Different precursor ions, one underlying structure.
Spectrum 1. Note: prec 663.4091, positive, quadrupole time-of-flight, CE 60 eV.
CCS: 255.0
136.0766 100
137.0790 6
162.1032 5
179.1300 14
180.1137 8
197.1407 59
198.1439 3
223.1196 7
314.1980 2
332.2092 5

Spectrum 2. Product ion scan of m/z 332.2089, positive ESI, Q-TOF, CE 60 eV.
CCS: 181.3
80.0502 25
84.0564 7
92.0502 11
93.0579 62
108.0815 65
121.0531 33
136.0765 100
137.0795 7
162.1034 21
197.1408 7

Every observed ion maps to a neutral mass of 331.2009 from 663.4091 as [2M+H]+, 331.2016 from 332.2089 as [M+H]+.
{"formula": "C17H25N5O2", "fragments": "from the [2M+H]+ precursor, 223.1196 C10H15N4O2+; 197.1407 C9H17N4O+; 180.1137 C9H14N3O+; 179.1300 C9H15N4+; 136.0766 C8H10NO+", "smiles": "CC(C)c1[nH]ccc1C(=O)NCC1CC(c2nncn2C)CC1O"}
